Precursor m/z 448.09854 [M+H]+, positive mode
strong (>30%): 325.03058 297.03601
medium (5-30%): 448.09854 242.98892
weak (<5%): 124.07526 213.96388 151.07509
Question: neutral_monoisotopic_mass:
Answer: 447.0923
Question: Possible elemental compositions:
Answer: C14H23ClF5NO5S (+1.6 ppm), C20H21N3O5S2 (-2.2 ppm), C23H14F5NO3 (+4.2 ppm), C22H23FNO2PS2 (+4.6 ppm); 148 CHNOPSFCl formulas within 5 ppm
Question: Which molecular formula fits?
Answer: C20H21N3O5S2
Question: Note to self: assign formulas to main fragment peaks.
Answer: 325.03058 C13H13N2O4S2+; 297.03601 C12H13N2O3S2+; 242.98892 C8H7N2O3S2+
Question: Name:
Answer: N-(3-methoxyphenyl)-1-[(2-oxo-2,3-dihydro-1,3-benzothiazol-6-yl)sulfonyl]piperidine-4-carboxamide
Question: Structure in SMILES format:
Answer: C1CC(C(=O)Nc2cccc(OC)c2)CCN1S(=O)(=O)c1ccc2[nH]c(=O)sc2c1
Question: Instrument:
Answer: Orbitrap ID-X
Question: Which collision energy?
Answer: 15% (normalized)
